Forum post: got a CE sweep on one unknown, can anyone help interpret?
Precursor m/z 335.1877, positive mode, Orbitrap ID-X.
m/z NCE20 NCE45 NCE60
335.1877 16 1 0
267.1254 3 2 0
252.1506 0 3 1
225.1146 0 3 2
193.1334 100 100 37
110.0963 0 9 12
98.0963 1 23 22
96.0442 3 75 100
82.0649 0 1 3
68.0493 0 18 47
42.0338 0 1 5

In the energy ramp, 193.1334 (C11H17N2O+) starts as the base peak and 96.0442 (C5H6NO+) ends as it.
- Ion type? [M+H]+
- Propose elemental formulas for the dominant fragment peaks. 193.1334 C11H17N2O+; 110.0963 C7H12N+; 98.0963 C6H12N+; 96.0442 C5H6NO+; 68.0493 C4H6N+
- Give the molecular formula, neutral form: C17H23FN4O2
- Annotation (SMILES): Cc1cc(CN2CCC(COc3nc(C)nc(C)c3F)CC2)on1
